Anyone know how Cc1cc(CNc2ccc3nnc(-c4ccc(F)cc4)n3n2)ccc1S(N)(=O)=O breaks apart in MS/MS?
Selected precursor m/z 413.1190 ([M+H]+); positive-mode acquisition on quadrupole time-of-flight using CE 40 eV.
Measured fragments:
413.1201 | 1000 [C19H18FN6O2S+] / 303.1047 | 269 [C18H12FN4+] / 332.1310 | 206 [C19H15FN5+] / 317.1067 | 206 / 333.1372 | 178 / 229.0765 | 155 / 215.0733 | 137 [C11H8FN4+] / 120.0811 | 93 [C8H10N+] / 315.1038 | 80 [C19H12FN4+] / 103.0544 | 75 [C8H7+] / 199.0545 | 63 / 290.0990 | 62 / 316.1058 | 57 / 305.1191 | 55 / 121.0650 | 51 / 225.0894 | 44
CCS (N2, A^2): 191.2
